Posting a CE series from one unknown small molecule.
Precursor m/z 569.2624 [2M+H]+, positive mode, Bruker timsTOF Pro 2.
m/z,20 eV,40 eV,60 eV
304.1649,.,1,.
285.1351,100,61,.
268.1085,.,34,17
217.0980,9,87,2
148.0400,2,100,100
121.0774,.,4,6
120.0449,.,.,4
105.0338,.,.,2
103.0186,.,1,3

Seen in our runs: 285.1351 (C15H17N4O2+) tops the low-energy scan, 148.0400 (C8H6NO2+) tops the high-energy scan.
What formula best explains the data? C15H16N4O2
Compound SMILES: NC(=O)c1ccc(C(=O)N2CCCC2c2cn[nH]c2)cc1
